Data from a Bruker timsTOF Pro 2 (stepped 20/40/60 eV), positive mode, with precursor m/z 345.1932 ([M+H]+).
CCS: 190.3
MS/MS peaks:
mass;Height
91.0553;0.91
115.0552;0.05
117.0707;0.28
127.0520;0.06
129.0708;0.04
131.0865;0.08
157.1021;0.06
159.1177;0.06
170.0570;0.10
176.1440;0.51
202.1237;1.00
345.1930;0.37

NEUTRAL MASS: 344.1848
FRAGMENTS: 202.1237 C13H16NO+; 176.1440 C12H18N+; 91.0553 C7H7+
FORMULA: C18H24N4O3
SMILES: O=C(NCCN1C(=O)CNC1=O)N1CCC(Cc2ccccc2)CC1
NAME: 4-benzyl-N-[2-(2,5-dioxoimidazolidin-1-yl)ethyl]piperidine-1-carboxamide
